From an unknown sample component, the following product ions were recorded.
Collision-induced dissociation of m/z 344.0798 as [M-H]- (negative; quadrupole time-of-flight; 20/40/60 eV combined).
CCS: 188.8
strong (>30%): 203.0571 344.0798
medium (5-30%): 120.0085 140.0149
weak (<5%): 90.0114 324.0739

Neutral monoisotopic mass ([M-H]-): 344.0798 + 1.0073 = 345.0871 Da
Taking C15H12FN5O4 from the 81 candidates at 10 ppm (-0.7 ppm error, RDBE 12).
Can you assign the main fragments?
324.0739 C15H10N5O4-, loss of hydrogen fluoride (FH)
203.0571 C9H7N4O2-, loss of C6H4FNO2
140.0149 C6H3FNO2-, loss of C9H8N4O2
120.0085 C6H2NO2-, loss of C9H9FN4O2
Interpreted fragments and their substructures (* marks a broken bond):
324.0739 *c1cc([N+](=O)[O-])ccc1C(=O)NCCc1nnc(-c2ccco2)[nH]1
203.0571 *C(=O)NCCc1nnc(-c2ccco2)[nH]1
140.0149 *c1ccc([N+](=O)[O-])cc1F
120.0085 *c1ccc([N+](=O)[O-])cc1*
Answer: C15H12FN5O4, O=C(NCCc1nnc(-c2ccco2)[nH]1)c1ccc([N+](=O)[O-])cc1F
